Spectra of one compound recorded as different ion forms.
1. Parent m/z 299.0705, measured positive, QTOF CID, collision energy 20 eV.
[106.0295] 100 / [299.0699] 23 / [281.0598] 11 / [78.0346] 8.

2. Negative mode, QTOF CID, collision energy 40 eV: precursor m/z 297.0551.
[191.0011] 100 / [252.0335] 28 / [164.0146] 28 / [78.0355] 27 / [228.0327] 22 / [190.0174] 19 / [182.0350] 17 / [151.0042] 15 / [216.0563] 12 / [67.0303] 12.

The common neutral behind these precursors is 298.0632 from 299.0705 as [M+H]+; 298.0624 from 297.0551 as [M-H]-.
Formula: C15H11ClN4O
Can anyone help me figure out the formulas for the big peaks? from the [M+H]+ precursor, 281.0598 C15H10ClN4+; 106.0295 C6H4NO+; 78.0346 C5H4N+
Structure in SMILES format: O=C(Nc1cccc(Cl)c1-n1cccn1)c1cccnc1
